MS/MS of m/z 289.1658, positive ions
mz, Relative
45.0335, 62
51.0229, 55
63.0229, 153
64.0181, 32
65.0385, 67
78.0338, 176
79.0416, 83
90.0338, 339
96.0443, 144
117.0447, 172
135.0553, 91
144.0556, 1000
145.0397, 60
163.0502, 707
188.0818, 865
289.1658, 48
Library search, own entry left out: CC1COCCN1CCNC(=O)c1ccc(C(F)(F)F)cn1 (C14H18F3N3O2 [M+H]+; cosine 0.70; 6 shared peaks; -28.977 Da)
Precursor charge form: [M+H]+
Formulas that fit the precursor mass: C15H20N4O2 (-0.4 ppm), C15H28OS2 (+1.3 ppm), C8H20N10S (-2.7 ppm); 11 CHNOPSFCl formulas within 5 ppm
Predicted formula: C15H20N4O2
Molecular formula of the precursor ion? C15H21N4O2+
Major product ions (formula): 188.0818 C10H10N3O+, 144.0556 C8H6N3+, 78.0338 C5H4N+
Enter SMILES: CC1COCCN1CCNC(=O)c1cn2ccccc2n1
MS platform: Orbitrap ID-X, MSn scans merged into one pseudo-MS2
Energy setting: NCE 20/30/40/60 merged
